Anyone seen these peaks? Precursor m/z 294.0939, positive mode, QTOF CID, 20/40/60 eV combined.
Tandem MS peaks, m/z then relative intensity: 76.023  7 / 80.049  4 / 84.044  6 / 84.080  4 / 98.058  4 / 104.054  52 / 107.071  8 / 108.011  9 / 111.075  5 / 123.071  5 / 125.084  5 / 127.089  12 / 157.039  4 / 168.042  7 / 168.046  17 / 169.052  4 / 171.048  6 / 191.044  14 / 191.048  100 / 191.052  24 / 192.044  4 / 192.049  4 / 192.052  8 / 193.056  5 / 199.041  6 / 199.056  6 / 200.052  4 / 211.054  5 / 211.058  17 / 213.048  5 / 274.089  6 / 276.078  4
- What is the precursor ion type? [M+H]+
- Which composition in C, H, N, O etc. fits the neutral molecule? C10H19N3O3S2
- Detected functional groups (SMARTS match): sulfonamide; urea; thioether
- Identity: 3-cyclopropyl-1-[2-(thiomorpholine-4-sulfonyl)ethyl]urea
- Best-matching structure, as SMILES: O=C(NCCS(=O)(=O)N1CCSCC1)NC1CC1
